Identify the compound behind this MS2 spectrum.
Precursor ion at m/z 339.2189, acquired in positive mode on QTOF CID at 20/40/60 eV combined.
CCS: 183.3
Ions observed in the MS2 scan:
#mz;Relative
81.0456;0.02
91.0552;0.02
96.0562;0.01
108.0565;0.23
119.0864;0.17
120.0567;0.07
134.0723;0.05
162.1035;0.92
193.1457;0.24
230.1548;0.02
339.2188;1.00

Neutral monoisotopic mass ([M+H]+): 339.2189 - 1.0073 = 338.2116 Da
Accurate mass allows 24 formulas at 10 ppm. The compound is C20H26N4O (+2.8 ppm, 10 rings plus double bonds).
Interpretation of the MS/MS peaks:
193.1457 C10H17N4+, loss of C10H10O
162.1035 C9H12N3+, loss of C11H15NO
134.0723 C7H8N3+, loss of C13H19NO
120.0567 C6H6N3+, loss of C14H21NO
119.0864 C9H11+, loss of C11H16N4O
108.0565 C5H6N3+, loss of C15H21NO
Correct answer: Cc1cccc(C)c1CC(=O)N(C)CC1CCCN1c1cccnn1 with formula C20H26N4O
